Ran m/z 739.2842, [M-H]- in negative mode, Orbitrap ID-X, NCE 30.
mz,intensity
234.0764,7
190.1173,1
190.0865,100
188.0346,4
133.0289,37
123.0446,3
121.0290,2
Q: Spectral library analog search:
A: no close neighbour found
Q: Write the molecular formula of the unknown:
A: C37H48N4O8S2
Q: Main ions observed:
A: 190.0865 C11H12NO2-, 133.0289 C8H5O2-
Q: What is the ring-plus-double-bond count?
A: 16
Q: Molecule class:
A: Organic acids and derivatives > Carboxylic acids and derivatives > Amino acids, peptides, and analogues
Q: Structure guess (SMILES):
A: Oc1ccc(C(NC(=O)COc2cc3c(cc2SC)N(c2ccccc2)CC(CCCC)(CCCC)NS3(=O)=O)C(=O)NC(CC)C(=O)O)cc1
Q: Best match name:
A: Odevixibat
